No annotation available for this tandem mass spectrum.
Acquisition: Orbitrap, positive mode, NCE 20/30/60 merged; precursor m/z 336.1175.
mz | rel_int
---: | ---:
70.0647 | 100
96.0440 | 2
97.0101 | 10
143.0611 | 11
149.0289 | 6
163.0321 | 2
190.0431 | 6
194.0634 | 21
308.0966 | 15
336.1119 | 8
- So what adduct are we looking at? [M+H]+
- Give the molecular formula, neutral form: C16H18FN3O2S
- Which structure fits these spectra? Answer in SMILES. CCc1ncnc(OC2CCN(C(=O)Cc3ccsc3)C2)c1F
